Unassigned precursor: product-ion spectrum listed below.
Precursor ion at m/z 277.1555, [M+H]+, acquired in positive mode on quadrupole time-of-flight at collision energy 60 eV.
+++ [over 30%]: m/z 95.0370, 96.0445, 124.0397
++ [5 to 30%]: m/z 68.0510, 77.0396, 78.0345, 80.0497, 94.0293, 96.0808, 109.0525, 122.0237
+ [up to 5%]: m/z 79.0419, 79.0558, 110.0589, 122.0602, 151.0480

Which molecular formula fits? C15H20N2O3. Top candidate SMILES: O=C(c1cncc(O)c1)N1CCOCC(C2CCC2)C1.
